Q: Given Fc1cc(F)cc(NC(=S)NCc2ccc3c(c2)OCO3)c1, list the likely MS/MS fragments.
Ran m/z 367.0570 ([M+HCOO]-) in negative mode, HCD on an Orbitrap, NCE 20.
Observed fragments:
LARGE [> 30 %]	321.051	128.031
MEDIUM [5–30 %]	192.012
